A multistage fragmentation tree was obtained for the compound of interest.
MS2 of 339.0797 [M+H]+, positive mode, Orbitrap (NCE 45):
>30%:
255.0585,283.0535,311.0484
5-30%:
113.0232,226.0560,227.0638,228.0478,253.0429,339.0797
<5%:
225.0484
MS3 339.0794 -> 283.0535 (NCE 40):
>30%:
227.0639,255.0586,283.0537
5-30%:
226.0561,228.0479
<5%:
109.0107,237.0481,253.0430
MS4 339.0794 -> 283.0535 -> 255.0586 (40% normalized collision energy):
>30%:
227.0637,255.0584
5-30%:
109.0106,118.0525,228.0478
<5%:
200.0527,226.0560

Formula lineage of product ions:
C18H15N2O3S+ -(C3H4O)-> C15H11N2O2S+ -(CO)-> C14H11N2OS+
Which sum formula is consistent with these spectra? C18H14N2O3S. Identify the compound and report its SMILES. O=C(Nc1ccc(-c2nc3ccccc3s2)cc1)C1=COCCO1.
